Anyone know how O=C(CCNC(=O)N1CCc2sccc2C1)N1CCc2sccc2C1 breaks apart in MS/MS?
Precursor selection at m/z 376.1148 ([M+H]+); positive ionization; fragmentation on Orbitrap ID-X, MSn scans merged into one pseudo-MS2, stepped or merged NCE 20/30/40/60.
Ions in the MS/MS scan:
237.069:999 195.059:93 194.063:119 166.032:638 148.021:128 140.053:829 123.026:627 111.026:344 97.011:104 79.054:155 70.029:123 56.013:93
